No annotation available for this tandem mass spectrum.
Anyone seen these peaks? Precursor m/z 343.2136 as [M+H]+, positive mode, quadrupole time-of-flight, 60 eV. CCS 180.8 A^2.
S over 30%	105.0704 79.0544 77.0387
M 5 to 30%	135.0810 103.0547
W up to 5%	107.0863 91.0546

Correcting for [M+H]+, the parent compound comes out at 343.2136 - 1.0073 = 342.2063 Da.
Exam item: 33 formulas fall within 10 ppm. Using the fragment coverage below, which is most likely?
C12H26N10S +0.2 ppm, 100%
C19H26N4O2 +2.2 ppm, 100%
C14H27ClN8 +4.7 ppm, 100%
C14H24F2N8 -8.4 ppm, 100%
Explained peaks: C19H26N4O2 ties C12H26N10S. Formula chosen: C19H26N4O2 (+2.2 ppm, RDBE 9).
Proposed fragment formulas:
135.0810 C9H11O+, loss of C10H16N4O
105.0704 C8H9+, loss of C11H18N4O2
103.0547 C8H7+, loss of C11H20N4O2
79.0544 C6H7+, loss of C13H20N4O2
77.0387 C6H5+, loss of C13H22N4O2; phenyl
Which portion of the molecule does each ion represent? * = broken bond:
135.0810 *Cc1cc(C)ccc1OC
105.0704 *Cc1cc(C)ccc1*
103.0547 *Cc1cc(C)ccc1*
The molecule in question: rac-(5R,6R)-5-{[(2-methoxy-5-methylphenyl)methyl]amino}-1-methyl-6-(1-methyl-1H-pyrazol-5-yl)piperidin-2-one (C19H26N4O2), SMILES COc1ccc(C)cc1CNC1CCC(=O)N(C)C1c1ccnn1C.
